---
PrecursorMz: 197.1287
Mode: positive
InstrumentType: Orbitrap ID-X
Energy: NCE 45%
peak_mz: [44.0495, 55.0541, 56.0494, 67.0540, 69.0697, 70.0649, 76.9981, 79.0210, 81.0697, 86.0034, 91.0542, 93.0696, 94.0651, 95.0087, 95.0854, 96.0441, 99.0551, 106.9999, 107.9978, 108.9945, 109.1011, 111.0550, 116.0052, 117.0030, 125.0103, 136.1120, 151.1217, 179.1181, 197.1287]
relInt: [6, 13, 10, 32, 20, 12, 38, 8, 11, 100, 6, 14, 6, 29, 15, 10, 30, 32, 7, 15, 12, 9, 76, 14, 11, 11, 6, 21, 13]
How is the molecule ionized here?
[M+H-H2O]+
Molecular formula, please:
C10H18N2O3
NPClassifier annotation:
Alkaloids / Histidine alkaloids / Imidazole alkaloids
Name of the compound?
d-Desthiobiotin
Best-matching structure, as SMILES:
C(=O)(O)CCCCCC1NC(=O)NC1C
Organisms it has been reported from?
Escherichia coli
